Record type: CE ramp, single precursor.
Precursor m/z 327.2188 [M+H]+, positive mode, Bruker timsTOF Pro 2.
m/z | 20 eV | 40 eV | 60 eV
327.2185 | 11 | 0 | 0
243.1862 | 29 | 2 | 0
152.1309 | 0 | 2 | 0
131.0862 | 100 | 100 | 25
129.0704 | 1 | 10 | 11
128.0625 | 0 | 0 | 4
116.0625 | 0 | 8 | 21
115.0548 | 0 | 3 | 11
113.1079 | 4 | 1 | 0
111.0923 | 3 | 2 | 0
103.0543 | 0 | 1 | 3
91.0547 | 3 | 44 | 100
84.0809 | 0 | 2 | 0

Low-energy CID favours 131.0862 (C10H11+), whereas high-energy CID favours 91.0547 (C7H7+).
Main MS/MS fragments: 243.1862 C16H23N2+; 131.0862 C10H11+; 129.0704 C10H9+; 116.0625 C9H8+; 115.0548 C9H7+; 91.0547 C7H7+. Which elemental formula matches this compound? C19H26N4O. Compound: 1-[1-(3-methyl-1,2,4-oxadiazol-5-yl)ethyl]-4-(2-methyl-3-phenylprop-2-en-1-yl)piperazine. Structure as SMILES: CC(=Cc1ccccc1)CN1CCN(C(C)c2nc(C)no2)CC1.
